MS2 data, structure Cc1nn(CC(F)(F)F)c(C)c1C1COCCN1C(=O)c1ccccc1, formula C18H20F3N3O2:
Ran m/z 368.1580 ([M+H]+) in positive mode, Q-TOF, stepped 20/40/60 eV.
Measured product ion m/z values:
# BIG PEAKS
105.034	368.159
# MID-SIZE PEAKS
77.039	148.076	190.087	221.090
# SMALL PEAKS
109.077	124.037	179.080
